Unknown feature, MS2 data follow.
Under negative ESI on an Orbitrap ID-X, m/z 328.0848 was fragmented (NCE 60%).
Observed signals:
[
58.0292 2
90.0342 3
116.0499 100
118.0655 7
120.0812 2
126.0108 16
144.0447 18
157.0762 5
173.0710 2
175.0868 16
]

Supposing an [M-H]- ion, M works out to 328.0848 + 1.0073 = 329.0921 Da.
Taking C17H16ClN3O2 from the 31 candidates at 5 ppm (-3.1 ppm error, RDBE 11).
Main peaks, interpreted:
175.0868 C10H11N2O-, loss of C7H4ClNO
157.0762 C10H9N2-, loss of C7H6ClNO2
144.0447 C9H6NO-, loss of C8H9ClN2O
126.0108 C6H5ClN-, loss of C11H10N2O2
118.0655 C8H8N-, loss of C9H7ClN2O2
116.0499 C8H6N-, loss of C9H9ClN2O2
90.0342 C6H4N-, loss of C11H11ClN2O2
We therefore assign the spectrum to CNC(=O)C1Cc2ccccc2N1C(=O)Nc1ccccc1Cl, a compound of formula C17H16ClN3O2.
